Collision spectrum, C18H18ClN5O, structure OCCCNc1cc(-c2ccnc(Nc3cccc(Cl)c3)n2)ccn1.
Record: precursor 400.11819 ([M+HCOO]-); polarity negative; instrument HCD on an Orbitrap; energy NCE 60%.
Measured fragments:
| m/z | rel. int. |
|---|---|
| 44.99772 | 100 |
| 151.00618 | 14 |
| 254.04793 | 11 |
| 260.09287 | 12 |
| 269.05914 | 12 |
| 280.04800 | 4 |
| 281.04733 | 7 |
| 294.05402 | 6 |
| 295.06171 | 16 |
| 296.06952 | 76 |
| 308.06976 | 19 |
| 354.11169 | 10 |
